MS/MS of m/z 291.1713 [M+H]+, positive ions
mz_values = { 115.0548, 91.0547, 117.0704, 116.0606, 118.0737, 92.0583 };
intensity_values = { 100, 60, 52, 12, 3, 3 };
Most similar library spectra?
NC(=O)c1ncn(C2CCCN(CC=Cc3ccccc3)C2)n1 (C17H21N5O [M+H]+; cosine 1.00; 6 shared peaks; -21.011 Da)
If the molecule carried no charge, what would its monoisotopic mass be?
290.1630
Formulas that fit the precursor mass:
C15H27ClO3 (-2.9 ppm), C16H22N2O3 (+3.4 ppm), C11H23ClN6O (+6.3 ppm), C11H20F2N6O (-9.1 ppm); 16 CHNOPSFCl formulas within 10 ppm
What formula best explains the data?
C16H22N2O3
Assigned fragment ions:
117.0704 C9H9+; 115.0548 C9H7+; 91.0547 C7H7+
Key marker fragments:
91.0547 = benzyl/tropylium
Proposed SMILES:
CC1CN(Cc2cccc3c2CCOC3)CC(C(N)=O)O1
Instrument:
Bruker timsTOF Pro 2
Which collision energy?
60 eV
